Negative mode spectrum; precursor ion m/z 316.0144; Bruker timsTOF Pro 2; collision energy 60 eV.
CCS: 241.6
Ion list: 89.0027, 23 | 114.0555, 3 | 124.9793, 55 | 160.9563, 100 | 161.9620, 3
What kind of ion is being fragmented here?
[M-H]-
MolecularFormula:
C13H13Cl2NO4
Deduced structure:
O=C(COc1ccc(Cl)cc1Cl)NC(C(=O)O)C1CC1
Name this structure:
2-cyclopropyl-2-[2-(2,4-dichlorophenoxy)acetamido]acetic acid
